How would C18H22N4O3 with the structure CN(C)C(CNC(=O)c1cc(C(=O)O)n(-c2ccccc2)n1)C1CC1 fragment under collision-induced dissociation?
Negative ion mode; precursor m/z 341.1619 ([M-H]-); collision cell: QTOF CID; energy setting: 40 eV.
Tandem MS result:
# strong
198.067 [C11H8N3O-],116.050
# medium
297.174 [C17H21N4O-],185.058
# weak
297.165,238.097,186.065,143.063 [C9H7N2-]
